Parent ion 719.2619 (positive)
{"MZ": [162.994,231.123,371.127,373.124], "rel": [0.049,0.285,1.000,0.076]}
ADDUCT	[2M+Na]+
NEUTRAL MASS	348.1368
FORMULA	C15H20N6O2S
FRAGMENTS	162.994 C5H4N2NaOS+
SMILES	CN(C)c1nccc(C2CN(C(=O)NCc3cscn3)CCO2)n1
INSTRUMENT	Bruker timsTOF Pro 2
COLLISION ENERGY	stepped 20/40/60 eV
CCS	253.2
